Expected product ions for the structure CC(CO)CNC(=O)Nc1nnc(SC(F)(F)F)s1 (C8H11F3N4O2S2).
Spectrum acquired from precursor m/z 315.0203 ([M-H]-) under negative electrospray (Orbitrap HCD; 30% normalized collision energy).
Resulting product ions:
big peaks (30-100%): 97.9815 [C2N3S-], 100.9675 [CF3S-], 199.9571 [C3HF3N3S2-]
mid-size peaks (5-30%): 66.0093
small peaks (0-5%): 156.0778
